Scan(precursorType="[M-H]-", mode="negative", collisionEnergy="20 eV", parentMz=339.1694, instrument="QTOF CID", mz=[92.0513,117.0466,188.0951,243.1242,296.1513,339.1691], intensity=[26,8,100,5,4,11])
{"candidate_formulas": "C16H20N8O (+2.0 ppm), C14H30FN2O2PS (+5.0 ppm), C10H25ClN8O3 (+8.4 ppm), C17H25FN2O4 (-9.3 ppm); 41 CHNOPSFCl formulas within 10 ppm", "formula": "C16H20N8O", "precursor_ion": "C16H19N8O-", "smiles": "CC(NC(=O)NCCCn1cccn1)c1nnnn1-c1ccccc1"}
